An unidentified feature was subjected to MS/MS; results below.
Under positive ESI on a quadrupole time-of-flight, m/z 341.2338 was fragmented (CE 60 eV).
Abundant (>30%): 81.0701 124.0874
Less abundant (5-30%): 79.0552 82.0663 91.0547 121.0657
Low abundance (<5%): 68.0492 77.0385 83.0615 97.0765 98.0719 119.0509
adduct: [M+H]+
formula: C20H28N4O
smiles: Cc1cccc(OC2CCCCC2NCc2nnc(C3CC3)n2C)c1
